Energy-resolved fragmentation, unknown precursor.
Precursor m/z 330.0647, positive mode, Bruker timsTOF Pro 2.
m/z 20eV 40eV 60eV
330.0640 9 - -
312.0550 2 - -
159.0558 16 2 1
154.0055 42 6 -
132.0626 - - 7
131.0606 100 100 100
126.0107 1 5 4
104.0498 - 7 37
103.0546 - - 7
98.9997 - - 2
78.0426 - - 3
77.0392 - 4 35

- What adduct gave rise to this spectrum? [M+H]+
- Annotated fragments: 159.0558 C9H7N2O+; 154.0055 C7H5ClNO+; 131.0606 C8H7N2+; 77.0392 C6H5+
- What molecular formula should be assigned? C16H12ClN3O3
- Elucidated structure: O=C(Cc1n[nH]c2ccccc12)Nc1cc(Cl)cc(C(=O)O)c1
- Compound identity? 3-chloro-5-[2-(1H-indazol-3-yl)acetamido]benzoic acid
